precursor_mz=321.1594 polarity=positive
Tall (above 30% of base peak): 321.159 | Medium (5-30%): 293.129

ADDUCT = [M+H]+
FORMULA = C20H20N2O2
PRECURSOR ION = C20H21N2O2+
FRAGMENTS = 293.129 C18H17N2O2+
NEUTRAL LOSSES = C2H4 (ethylene) to 293.129
NAME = ethyl 3-[(2,6-dimethylquinolin-4-yl)amino]benzoate
SMILES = CCOC(=O)c1cccc(Nc2cc(C)nc3ccc(C)cc23)c1
INSTRUMENT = Orbitrap ID-X
COLLISION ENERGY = 20% (normalized)
